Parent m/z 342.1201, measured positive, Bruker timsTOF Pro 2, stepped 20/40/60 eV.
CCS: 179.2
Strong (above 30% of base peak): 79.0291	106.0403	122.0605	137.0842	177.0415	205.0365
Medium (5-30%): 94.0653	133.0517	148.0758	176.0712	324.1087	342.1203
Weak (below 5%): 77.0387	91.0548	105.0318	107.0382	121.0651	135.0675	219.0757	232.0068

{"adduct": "[M+H]+", "neutral_mass": "341.1124", "precursor_ion": "C16H16N5O4+", "fragments": "205.0365 C8H5N4O3+, 177.0415 C7H5N4O2+, 79.0291 C4H3N2+", "diagnostic_ions": "77.0387 = phenyl", "formula": "C16H15N5O4", "rdbe": "12", "groups": "amide, methoxy, benzene ring", "smiles": "COc1ccc(C)cc1NC(=O)Cn1c(-c2cnccn2)noc1=O"}
